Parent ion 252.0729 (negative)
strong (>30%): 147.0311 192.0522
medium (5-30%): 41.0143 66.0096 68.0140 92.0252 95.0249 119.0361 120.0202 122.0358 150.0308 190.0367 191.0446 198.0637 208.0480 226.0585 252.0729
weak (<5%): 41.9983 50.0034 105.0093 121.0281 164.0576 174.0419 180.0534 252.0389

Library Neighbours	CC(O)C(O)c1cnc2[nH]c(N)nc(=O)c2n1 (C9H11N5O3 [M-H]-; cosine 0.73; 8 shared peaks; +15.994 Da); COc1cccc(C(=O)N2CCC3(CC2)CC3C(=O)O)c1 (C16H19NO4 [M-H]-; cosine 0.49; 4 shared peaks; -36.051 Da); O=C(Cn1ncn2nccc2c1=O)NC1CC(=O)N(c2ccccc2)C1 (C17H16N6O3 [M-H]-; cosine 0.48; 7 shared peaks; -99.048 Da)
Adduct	[M-H]-
Candidate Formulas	C9H19NO3S2 (-1.8 ppm), C9H11N5O4 (-3.7 ppm), C8H14F2N3O2P (+4.0 ppm); 8 CHNOPSFCl formulas within 5 ppm
Formula	C9H11N5O4
Fragments	192.0522 C7H6N5O2-; 191.0446 C7H5N5O2-; 190.0367 C7H4N5O2-; 147.0311 C6H3N4O-; 119.0361 C5H3N4-
Groups	alcohol, pyrimidine
Smiles	Nc1nc(=O)c2nc(C(O)C(O)CO)cnc2[nH]1
Name	neopterin
Instrument	Orbitrap ID-X, MSn scans merged into one pseudo-MS2
Collision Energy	merged NCE 15/20/40/60
